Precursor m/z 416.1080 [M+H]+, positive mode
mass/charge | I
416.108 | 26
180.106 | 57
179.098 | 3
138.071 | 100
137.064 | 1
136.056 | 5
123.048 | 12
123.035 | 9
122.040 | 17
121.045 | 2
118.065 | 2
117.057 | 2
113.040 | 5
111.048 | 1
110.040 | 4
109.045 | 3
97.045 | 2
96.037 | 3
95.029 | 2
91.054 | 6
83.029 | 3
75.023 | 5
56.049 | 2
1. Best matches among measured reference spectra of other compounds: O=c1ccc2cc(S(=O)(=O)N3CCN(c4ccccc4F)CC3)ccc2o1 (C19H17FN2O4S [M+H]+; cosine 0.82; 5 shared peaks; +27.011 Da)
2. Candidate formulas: C20H18FN3O4S (+1.2 ppm), C9H21ClF3N7O4S (-2.2 ppm), C15H19ClFN7O2S (+3.3 ppm), C10H24F2N3O8PS (+4.2 ppm); 106 CHNOPSFCl formulas within 5 ppm
3. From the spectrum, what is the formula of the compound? C20H18FN3O4S
4. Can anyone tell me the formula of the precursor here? C20H19FN3O4S+
5. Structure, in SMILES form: O=S(=O)(c1ccc2c(c1)-c1oncc1CO2)N1CCN(c2ccc(F)cc2)CC1
6. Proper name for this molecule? 1-{4H-CHROMENO[3,4-D][1,2]OXAZOLE-8-SULFONYL}-4-(4-FLUOROPHENYL)PIPERAZINE
7. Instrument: Orbitrap ID-X, MSn scans merged into one pseudo-MS2
8. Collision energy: merged NCE 20/30/40/60
